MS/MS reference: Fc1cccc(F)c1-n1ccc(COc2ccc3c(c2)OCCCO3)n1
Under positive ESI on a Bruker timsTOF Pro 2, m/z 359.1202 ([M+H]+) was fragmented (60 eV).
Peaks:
HIGH	153.0393 140.0314 193.0579 [C10H7F2N2+] 120.0252 166.0470
MID	173.0519 148.0315 113.0204 [C6H3F2+] 126.0323 164.0344 146.0407 100.0187 147.0379 152.0314 139.0363
LOW	95.0299
